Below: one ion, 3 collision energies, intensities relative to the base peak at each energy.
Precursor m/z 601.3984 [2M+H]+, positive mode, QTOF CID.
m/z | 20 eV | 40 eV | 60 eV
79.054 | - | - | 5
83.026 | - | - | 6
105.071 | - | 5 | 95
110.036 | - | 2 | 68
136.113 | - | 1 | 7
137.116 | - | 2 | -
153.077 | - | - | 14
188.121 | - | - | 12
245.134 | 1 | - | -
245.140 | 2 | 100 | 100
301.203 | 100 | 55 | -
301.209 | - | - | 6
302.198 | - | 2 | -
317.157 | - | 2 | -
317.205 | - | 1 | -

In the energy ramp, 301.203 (C17H25N4O+) starts as the base peak and 245.140 (C13H17N4O+) ends as it.
Question: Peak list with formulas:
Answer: 301.203 C17H25N4O+, 245.140 C13H17N4O+, 153.077 C6H9N4O+, 110.036 C4H4N3O+, 105.071 C8H9+
Question: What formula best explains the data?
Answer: C17H24N4O
Question: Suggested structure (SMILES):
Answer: Cc1ccccc1CN(C)C(=O)Nc1cnn(C(C)(C)C)c1
